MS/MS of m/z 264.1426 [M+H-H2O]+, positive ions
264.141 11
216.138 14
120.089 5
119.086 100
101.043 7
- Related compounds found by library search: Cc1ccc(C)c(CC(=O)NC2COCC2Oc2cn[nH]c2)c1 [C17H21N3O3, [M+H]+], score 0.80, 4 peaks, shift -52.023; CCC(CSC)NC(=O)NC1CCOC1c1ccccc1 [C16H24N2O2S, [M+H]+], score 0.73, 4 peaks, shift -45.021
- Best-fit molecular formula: C15H23NO2S
- Key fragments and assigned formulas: 216.138 C14H18NO+; 119.086 C9H11+; 101.043 C5H9S+
- Predicted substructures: amide; alcohol; thioether; benzene ring
- Substance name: N-[2-hydroxy-2-methyl-3-(methylsulfanyl)propyl]-2-methyl-2-phenylpropanamide
- Candidate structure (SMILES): CSCC(C)(O)CNC(=O)C(C)(C)c1ccccc1
- Instrument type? Bruker timsTOF Pro 2
- Which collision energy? 20 eV
- CCS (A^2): 165.7
